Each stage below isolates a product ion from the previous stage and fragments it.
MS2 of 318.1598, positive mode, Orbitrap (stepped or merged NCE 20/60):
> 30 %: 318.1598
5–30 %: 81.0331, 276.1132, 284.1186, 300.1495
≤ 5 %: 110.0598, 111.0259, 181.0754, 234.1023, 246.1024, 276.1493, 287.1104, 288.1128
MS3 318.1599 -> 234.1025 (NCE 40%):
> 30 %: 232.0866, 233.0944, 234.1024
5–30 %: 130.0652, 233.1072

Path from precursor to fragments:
C20H20N3O+ -(C5H8O)-> C15H12N3+
1. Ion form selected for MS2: [M+H]+
2. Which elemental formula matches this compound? C20H19N3O
3. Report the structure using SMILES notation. CC1(C)CC(=O)c2c(nn(-c3ccccc3)c2-c2cccnc2)C1
